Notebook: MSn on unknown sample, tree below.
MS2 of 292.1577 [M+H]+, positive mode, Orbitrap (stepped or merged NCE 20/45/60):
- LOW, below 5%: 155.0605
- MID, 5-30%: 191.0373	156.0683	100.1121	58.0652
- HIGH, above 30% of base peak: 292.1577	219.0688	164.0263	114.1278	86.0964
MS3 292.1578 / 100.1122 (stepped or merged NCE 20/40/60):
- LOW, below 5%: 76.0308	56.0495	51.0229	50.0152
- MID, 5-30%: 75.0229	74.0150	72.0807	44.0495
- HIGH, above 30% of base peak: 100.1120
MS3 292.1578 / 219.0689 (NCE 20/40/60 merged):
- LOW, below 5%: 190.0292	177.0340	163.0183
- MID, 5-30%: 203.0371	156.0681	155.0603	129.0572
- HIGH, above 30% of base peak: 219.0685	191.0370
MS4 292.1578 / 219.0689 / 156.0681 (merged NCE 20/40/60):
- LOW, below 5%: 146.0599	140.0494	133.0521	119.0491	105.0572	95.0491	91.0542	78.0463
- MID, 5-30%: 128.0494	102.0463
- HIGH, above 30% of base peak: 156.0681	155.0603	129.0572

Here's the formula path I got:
C16H23ClN3+, minus C10H9ClN2 gives C6H14N+
C16H23ClN3+, minus C4H11N gives C12H12ClN2+, minus C2H4Cl gives C10H8N2+
Q: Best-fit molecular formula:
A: C16H22ClN3
Q: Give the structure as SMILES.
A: CCN(CC)CCCNc1ccnc2cc(Cl)ccc12
Q: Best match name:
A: AQ-13 free base
